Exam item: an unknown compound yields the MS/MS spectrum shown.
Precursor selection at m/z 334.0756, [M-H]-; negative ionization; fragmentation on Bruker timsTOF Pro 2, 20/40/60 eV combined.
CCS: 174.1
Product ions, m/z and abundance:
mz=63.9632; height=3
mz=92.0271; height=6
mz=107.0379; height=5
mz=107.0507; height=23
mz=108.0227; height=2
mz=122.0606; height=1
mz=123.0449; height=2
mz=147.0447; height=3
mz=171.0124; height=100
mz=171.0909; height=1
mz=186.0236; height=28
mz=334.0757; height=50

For [M-H]- the neutral molecule weighs 334.0756 + 1.0073 = 335.0829.
My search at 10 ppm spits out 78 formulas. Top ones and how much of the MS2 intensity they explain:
C16H17NO5S +0.4 ppm, 100%
C14H19F2NO2S2 +1.0 ppm, 100%
C9H17N7O3S2 -1.7 ppm, 100%
Fragments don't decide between C16H17NO5S and C9H17N7O3S2 here. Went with C16H17NO5S (+0.4 ppm, RDBE 9).
Annotated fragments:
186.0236 C7H8NO3S-, loss of C9H8O2
171.0124 C7H7O3S-, loss of C9H9NO2
147.0447 C9H7O2-, loss of C7H9NO3S
107.0507 C7H7O-, loss of C9H9NO4S
92.0271 C6H4O-, loss of C10H12NO4S
Suggested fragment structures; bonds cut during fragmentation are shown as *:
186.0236 *NS(=O)(=O)c1cccc(OC)c1
171.0124 *S(=O)(=O)c1cccc(OC)c1
147.0447 *C(Cc1ccccc1)C(=O)O
107.0507 *c1cccc(OC)c1
Our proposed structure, COc1cccc(S(=O)(=O)NC(Cc2ccccc2)C(=O)O)c1, matches the formula C16H17NO5S.
